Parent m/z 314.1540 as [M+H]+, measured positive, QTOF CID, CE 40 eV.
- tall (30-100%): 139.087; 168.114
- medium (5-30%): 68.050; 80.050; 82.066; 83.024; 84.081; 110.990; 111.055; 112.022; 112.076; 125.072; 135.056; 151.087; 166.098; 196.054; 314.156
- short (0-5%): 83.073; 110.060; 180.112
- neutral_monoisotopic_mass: 313.1460
- Label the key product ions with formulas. 168.114 C8H14N3O+, 166.098 C8H12N3O+, 139.087 C7H11N2O+, 84.081 C5H10N+, 82.066 C5H8N+
- Write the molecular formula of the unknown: C14H23N3O3S
- Please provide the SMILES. Cc1noc(C2CCCN(S(=O)(=O)CCC3CCC3)C2)n1
- Structure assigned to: 1-(2-cyclobutylethanesulfonyl)-3-(3-methyl-1,2,4-oxadiazol-5-yl)piperidine
